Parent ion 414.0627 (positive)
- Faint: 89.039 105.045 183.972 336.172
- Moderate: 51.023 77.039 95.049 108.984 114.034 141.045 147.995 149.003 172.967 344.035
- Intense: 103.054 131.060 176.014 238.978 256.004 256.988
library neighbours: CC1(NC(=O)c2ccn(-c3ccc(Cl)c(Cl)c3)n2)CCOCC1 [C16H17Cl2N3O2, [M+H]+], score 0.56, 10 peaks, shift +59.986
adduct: [M+H]+
candidate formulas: C15H15F4NO6S (-0.5 ppm), C14H18Cl2FN3O6 (-0.6 ppm), C18H13Cl2N7O (-1.1 ppm), C15H17FN5O2PS2 (+2.2 ppm), C12H16FN3O10S (+3.3 ppm); 115 CHNOPSFCl formulas within 5 ppm
formula: C18H13Cl2N7O
fragments: 344.035 C17H12Cl2N3O+, 256.004 C10H8Cl2N3O+, 238.978 C10H5Cl2N2O+, 141.045 C9H5N2+, 114.034 C8H4N+, 108.984 C6H2Cl+, 89.039 C7H5+, 77.039 C6H5+
diagnostic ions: 77.039 = phenyl
rdbe: 15
smiles: O=C(NC(c1ccccc1)c1nn[nH]n1)c1ccn(-c2ccc(Cl)cc2Cl)n1
instrument: Orbitrap ID-X, MSn scans merged into one pseudo-MS2
collision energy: stepped or merged NCE 15/20/40/60
